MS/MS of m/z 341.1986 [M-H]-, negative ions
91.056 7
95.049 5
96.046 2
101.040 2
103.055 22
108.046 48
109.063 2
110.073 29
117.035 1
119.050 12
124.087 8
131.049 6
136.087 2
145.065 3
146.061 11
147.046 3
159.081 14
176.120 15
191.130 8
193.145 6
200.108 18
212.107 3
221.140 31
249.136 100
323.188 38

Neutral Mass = 342.2056
Candidate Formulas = C19H26N4O2 (+0.9 ppm), C16H30ClF3N2 (+2.7 ppm), C15H22N10 (+8.7 ppm), C11H27FN6O5 (+9.3 ppm); 33 CHNOPSFCl formulas within 10 ppm
Formula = C19H26N4O2
Precursor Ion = C19H25N4O2-
Name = (2S)-N-[1-(1,3-dimethyl-1H-pyrazol-5-yl)piperidin-3-yl]-2-hydroxy-3-phenylpropanamide
Smiles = Cc1cc(N2CCCC(NC(=O)C(O)Cc3ccccc3)C2)n(C)n1
Instrument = Bruker timsTOF Pro 2
Collision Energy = 40 eV
Ccs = 190.9
